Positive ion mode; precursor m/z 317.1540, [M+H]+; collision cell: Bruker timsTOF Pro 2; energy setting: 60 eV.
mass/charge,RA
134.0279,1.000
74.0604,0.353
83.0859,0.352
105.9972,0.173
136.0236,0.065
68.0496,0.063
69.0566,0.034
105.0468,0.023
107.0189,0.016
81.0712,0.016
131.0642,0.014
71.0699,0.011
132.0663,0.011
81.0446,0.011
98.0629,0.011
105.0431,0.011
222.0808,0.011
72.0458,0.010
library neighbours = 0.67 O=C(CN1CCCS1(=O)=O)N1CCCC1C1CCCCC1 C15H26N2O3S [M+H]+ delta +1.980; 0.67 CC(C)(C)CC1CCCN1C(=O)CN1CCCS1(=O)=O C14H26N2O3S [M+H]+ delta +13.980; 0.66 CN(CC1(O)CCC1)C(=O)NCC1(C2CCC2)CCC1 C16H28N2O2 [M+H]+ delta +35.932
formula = C14H24N2O4S
precursor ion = C14H25N2O4S+
fragments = 134.0279 C4H8NO2S+, 105.9972 C2H4NO2S+, 83.0859 C6H11+, 74.0604 C3H8NO+, 69.0566 C4H7N+, 68.0496 C4H6N+
smiles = CNC(=O)CC1CS(=O)(=O)CCN1C(=O)CC1CCCC1
